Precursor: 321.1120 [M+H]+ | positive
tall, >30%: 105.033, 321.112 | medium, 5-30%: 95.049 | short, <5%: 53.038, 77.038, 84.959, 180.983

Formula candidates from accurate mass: C20H16O4 (-0.4 ppm), C10H22F2N2O3S2 (+2.3 ppm), C14H22Cl2N2O2 (-3.5 ppm), C14H25O2PS2 (+4.3 ppm); 35 CHNOPSFCl formulas within 5 ppm. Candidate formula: C20H16O4. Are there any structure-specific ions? 105.033 = benzoyl; 77.038 = phenyl. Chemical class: Phenylpropanoids and polyketides / Coumarins and derivatives. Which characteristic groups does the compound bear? ester; benzene ring. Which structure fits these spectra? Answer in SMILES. O=C(Oc1ccc2c3c(c(=O)oc2c1)CCCC3)c1ccccc1. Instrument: Orbitrap ID-X. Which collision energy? stepped or merged NCE 20/45/60.
